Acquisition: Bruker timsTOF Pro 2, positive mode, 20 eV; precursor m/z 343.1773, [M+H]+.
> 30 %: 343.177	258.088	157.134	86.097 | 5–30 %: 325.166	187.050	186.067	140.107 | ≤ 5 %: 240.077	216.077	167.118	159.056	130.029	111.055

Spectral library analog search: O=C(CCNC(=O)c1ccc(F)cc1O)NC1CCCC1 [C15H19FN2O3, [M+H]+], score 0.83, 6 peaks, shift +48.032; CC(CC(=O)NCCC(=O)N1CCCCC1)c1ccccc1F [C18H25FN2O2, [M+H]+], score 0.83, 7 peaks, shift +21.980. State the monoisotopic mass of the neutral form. 342.1692. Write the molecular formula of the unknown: C18H22N4O3. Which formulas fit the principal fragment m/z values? 258.088 C13H12N3O3+, 157.134 C8H17N2O+, 86.097 C5H12N+. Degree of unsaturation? 10. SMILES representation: N#Cc1ccc(C(=O)NCC(=O)NCCC(=O)N2CCCCC2)cc1.
